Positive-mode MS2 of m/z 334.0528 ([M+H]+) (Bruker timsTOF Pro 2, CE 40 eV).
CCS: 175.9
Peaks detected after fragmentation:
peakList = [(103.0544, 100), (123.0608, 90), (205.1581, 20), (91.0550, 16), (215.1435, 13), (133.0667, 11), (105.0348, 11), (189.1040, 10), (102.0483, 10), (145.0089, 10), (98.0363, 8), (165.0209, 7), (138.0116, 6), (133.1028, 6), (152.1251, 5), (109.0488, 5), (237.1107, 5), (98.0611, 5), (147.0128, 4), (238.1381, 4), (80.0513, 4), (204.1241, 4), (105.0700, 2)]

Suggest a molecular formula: C14H11F4NO2S
Structure, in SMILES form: O=S(=O)(NCCc1ccccc1F)c1ccc(F)c(F)c1F
